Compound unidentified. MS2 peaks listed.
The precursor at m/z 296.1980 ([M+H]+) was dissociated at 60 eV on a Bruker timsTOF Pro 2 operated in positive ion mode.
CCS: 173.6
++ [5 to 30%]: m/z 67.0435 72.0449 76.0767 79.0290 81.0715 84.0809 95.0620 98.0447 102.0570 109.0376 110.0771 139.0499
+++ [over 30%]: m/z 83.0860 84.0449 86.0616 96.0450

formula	C15H25N3O3
smiles	Cc1noc(C)c1NC(=O)N(CC(C)O)C1CCCCC1
